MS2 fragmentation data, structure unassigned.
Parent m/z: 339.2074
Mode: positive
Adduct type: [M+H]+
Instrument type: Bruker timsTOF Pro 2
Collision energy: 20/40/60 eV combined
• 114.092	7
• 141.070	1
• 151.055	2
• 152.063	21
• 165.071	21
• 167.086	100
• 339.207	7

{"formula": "C21H26N2O2", "smiles": "CN(C(=O)CN1CCCC(O)C1)C(c1ccccc1)c1ccccc1", "name": "N-(diphenylmethyl)-2-(3-hydroxypiperidin-1-yl)-N-methylacetamide"}
